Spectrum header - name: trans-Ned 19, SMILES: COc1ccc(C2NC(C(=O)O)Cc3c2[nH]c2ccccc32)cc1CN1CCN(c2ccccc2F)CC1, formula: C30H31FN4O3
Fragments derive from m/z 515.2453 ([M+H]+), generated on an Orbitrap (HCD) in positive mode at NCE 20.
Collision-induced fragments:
169.0760 , 0.51 C11H9N2+
179.0982 , 0.47 C10H12FN2+
262.1234 , 0.30
264.1386 , 0.36 C18H18NO+
274.1226 , 0.17 C19H16NO+
291.1498 , 0.47
335.1398 , 0.94 C20H19N2O3+
442.2303 , 1.00 C28H29FN3O+
515.2465 , 0.65 C30H32FN4O3+
